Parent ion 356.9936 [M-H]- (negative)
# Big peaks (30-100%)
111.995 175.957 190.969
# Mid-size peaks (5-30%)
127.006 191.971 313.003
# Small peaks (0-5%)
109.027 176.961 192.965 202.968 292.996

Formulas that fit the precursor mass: C11H10ClF3N2O4S (+1.9 ppm), C8H12F5N2O2PS2 (+3.0 ppm), C12H8F5O5P (-5.8 ppm); 164 CHNOPSFCl formulas within 10 ppm. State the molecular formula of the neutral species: C11H10ClF3N2O4S. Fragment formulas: 313.003 C10H9ClF3N2O2S-; 190.969 C5H4ClN2O2S-; 175.957 C5H3ClNO2S-; 111.995 C5H3ClN-; 109.027 C4H4F3-. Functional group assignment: carboxylic acid, sulfonamide, pyridine, pyrrolidine, trifluoromethyl, aryl chloride. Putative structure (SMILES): O=C(O)C1CN(S(=O)(=O)c2cncc(Cl)c2)CC1C(F)(F)F. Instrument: Bruker timsTOF Pro 2. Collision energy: 40 eV. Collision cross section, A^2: 172.8.
